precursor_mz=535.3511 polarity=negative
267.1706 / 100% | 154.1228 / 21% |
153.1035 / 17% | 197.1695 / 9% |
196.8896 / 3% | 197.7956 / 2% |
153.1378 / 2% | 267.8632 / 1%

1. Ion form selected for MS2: [2M-H]-
2. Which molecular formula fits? C14H24N2O3
3. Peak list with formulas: 267.1706 C14H23N2O3-, 154.1228 C9H16NO-, 153.1035 C8H13N2O-
4. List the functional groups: carboxylic acid, amide, tertiary amine, piperazine
5. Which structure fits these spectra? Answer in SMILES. C(C)(C)(CC)N1CCN(C(=O)C2CC2C(=O)O)CC1
6. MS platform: Bruker timsTOF Pro 2
7. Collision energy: 60 eV
8. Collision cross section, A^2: 230.9
